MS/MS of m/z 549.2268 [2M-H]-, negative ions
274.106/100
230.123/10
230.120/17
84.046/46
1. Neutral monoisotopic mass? 275.1158
2. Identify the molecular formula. C15H17NO4
3. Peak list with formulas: 274.106 C15H16NO4-, 230.120 C14H16NO2-, 84.046 C4H6NO-
4. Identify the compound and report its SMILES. CC(NC(=O)C1(C(=O)O)CC1)C1COc2ccccc21
5. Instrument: Bruker timsTOF Pro 2
6. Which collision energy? 40 eV
7. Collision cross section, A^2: 234.9
